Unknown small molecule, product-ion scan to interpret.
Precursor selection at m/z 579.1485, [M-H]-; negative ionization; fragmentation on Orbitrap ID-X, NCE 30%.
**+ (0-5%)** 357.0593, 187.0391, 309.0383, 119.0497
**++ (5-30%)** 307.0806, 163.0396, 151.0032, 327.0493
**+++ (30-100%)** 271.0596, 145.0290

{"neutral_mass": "580.1581", "precursor_ion": "C30H27O12-", "fragments": "357.0593 C18H13O8-, 327.0493 C17H11O7-, 307.0806 C15H15O7-, 271.0596 C15H11O5-, 187.0391 C11H7O3-, 163.0396 C9H7O3-, 151.0032 C7H3O4-, 145.0290 C9H5O2-", "diagnostic_ions": "163.0396 = coumarate", "formula": "C30H28O12", "rdbe": "17", "class": "Flavonoids / Flavonoid glycosides", "np_class": "Shikimates and Phenylpropanoids / Flavonoids / Flavanones", "groups": "ester, ketone, phenol, alcohol, benzene ring", "smiles": "O=C(C=Cc1ccc(O)cc1)OC1C(O)C(CO)OC(Oc2cc(O)c3c(c2)OC(c2ccc(O)cc2)CC3=O)C1O", "name": "7-[3-O-(4-Hydroxycinnamoyl)-beta-D-glucopyranosyloxy]-4',5-dihydroxyflavanone"}
